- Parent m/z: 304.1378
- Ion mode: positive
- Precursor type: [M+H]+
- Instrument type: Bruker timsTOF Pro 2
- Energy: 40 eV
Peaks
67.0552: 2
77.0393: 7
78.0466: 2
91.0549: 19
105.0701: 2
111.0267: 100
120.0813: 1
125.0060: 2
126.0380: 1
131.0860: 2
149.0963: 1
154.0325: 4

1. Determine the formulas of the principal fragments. 111.0267 C6H7S+, 91.0549 C7H7+, 77.0393 C6H5+
2. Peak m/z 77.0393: C6H5+
3. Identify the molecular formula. C17H21NO2S
4. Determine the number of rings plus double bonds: 8
5. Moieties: amide, alcohol, benzene ring, thiophene
6. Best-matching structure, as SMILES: CC(c1ccccc1)C(C)(O)C(=O)NCCc1cccs1
7. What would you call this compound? 2-hydroxy-2-methyl-3-phenyl-N-[2-(thiophen-2-yl)ethyl]butanamide
